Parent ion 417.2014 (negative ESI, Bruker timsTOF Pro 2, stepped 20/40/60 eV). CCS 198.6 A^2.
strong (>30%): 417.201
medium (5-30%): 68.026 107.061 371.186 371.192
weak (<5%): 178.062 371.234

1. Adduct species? [M+HCOO]-
2. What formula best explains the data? C17H24N8O2
3. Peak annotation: 68.026 C2H2N3-
4. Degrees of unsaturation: 10
5. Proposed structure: O=C(CCn1ccnn1)N1CC2CCCN(C(=O)CCn3ccnn3)C2C1
